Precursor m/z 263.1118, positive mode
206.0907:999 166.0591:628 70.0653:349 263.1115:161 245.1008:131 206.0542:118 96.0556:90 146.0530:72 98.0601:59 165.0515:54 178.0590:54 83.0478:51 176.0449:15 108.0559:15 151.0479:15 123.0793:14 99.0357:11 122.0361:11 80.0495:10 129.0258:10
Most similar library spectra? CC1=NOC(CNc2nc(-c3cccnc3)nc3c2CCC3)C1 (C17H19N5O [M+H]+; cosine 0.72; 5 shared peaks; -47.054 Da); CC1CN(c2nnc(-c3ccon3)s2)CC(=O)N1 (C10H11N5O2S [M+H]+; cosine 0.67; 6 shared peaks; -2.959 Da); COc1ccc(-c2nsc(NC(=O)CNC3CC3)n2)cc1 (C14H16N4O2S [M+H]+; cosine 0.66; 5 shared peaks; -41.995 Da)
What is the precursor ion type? [M+H]+
Which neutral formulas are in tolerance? C10H13F3N4O (+1.4 ppm), C8H18N6S2 (+4.1 ppm), C8H18F3N2O2P (-4.9 ppm), C9H17F3O5 (+6.5 ppm), C15H18O2S (+6.8 ppm); 16 CHNOPSFCl formulas within 10 ppm
Elemental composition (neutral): C10H13F3N4O
Annotate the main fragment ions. 245.1008 C10H12F3N4+, 206.0542 C7H7F3N3O+, 178.0590 C6H7F3N3+, 166.0591 C5H7F3N3+, 146.0530 C5H6F2N3+, 98.0601 C5H8NO+, 96.0556 C4H6N3+, 70.0653 C4H8N+
Propose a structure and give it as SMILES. O=C(CNC1CC1)Nc1ccn(CC(F)(F)F)n1
Which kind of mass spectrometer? Bruker timsTOF Pro 2
CE: stepped 20/40/60 eV
CCS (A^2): 153.5
